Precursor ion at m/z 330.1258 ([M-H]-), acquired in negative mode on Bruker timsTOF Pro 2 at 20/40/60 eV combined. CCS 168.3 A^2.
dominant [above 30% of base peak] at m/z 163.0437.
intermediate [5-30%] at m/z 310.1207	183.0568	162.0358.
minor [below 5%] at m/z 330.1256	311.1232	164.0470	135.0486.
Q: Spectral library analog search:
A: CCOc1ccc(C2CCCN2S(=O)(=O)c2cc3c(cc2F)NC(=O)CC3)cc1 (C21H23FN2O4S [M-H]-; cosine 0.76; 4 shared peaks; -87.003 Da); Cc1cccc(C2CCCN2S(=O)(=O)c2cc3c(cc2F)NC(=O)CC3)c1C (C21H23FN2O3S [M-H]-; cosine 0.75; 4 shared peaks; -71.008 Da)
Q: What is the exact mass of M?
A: 331.1332
Q: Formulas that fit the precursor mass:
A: C17H18FN3O3 (-0.4 ppm), C12H19ClFN7O (+2.2 ppm), C13H27Cl2NO4 (+4.1 ppm), C10H15F2N9O2 (+4.2 ppm), C9H25N5O4S2 (-5.2 ppm); 55 CHNOPSFCl formulas within 10 ppm
Q: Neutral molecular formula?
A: C17H18FN3O3
Q: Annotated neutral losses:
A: FH (hydrogen fluoride) to 310.1207
Q: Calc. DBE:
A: 10
Q: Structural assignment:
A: Cc1cc2c(F)c(OCc3nnc(C4CCCOC4)o3)ccc2[nH]1
